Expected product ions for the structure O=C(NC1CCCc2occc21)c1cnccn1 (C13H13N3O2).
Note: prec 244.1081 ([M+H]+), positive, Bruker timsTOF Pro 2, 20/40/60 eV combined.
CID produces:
137.034[108]
134.060[999]
108.081[23]
106.065[846]
94.030[22]
92.049[25]
80.049[53]
79.054[266]
78.033[89]
77.038[278]
Ion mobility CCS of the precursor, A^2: 172.6
